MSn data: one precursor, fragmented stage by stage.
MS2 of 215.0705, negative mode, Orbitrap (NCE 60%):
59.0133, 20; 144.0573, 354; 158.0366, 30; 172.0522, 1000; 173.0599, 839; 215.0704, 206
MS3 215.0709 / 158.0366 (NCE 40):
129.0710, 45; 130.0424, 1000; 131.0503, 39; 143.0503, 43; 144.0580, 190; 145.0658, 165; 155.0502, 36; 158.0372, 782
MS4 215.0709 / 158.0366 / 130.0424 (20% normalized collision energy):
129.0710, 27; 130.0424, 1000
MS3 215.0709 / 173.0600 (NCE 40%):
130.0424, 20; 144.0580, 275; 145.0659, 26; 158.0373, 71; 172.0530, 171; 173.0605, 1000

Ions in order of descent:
C13H11O3-, minus C3H5O gives C10H6O2-, minus CO gives C9H6O-
C13H11O3-, minus C2H2O gives C11H9O2-
What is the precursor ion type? [M-H]-
What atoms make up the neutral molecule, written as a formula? C13H12O3
Compound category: Benzenoids / Naphthalenes
NP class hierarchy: Polyketides; Naphthalenes; Naphthalenes and derivatives
Give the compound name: Nepodin
Report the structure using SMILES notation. CC(=O)c1c(C)cc2cccc(O)c2c1O
Isolated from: Rumex japonicus, Stypandra glauca and others
